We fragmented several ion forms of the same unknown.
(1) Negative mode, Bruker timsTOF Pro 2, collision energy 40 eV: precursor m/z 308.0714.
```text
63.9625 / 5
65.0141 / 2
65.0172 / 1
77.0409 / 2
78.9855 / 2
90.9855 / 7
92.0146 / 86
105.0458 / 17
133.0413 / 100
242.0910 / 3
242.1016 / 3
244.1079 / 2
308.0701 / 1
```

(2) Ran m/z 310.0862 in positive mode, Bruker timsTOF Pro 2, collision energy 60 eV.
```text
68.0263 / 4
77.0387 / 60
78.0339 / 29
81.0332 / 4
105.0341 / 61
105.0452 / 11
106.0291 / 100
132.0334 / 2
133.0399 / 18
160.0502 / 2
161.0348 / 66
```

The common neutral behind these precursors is 309.0787 from 308.0714 as [M-H]-, 309.0789 from 310.0862 as [M+H]+.
{"formula": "C13H15N3O4S", "fragments": "from the [M-H]- precursor, 133.0413 C7H5N2O-, 105.0458 C6H5N2-, 90.9855 C2H3O2S-, 63.9625 O2S-", "smiles": "O=C(NCC1CCS(=O)(=O)C1)c1cc(-c2ccco2)[nH]n1"}
